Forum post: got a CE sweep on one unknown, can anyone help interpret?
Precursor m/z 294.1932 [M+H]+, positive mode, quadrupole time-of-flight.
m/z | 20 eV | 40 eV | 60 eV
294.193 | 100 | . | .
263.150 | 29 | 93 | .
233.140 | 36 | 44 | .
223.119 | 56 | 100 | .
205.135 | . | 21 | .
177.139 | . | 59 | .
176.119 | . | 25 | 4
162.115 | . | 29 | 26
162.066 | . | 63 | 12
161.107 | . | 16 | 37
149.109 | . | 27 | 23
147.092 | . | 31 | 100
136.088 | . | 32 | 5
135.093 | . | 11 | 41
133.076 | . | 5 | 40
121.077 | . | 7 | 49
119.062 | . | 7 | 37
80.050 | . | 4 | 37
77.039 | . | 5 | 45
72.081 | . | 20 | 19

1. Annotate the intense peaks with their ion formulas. 263.150 C13H19N4O2+, 233.140 C12H17N4O+, 223.119 C10H15N4O2+, 176.119 C10H14N3+, 162.115 C10H14N2+, 162.066 C8H8N3O+, 161.107 C10H13N2+, 136.088 C7H10N3+
2. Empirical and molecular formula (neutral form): C14H23N5O2
3. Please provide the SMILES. CC1CN(c2ccc(C(=O)NCCO)nn2)CC(C)N1C
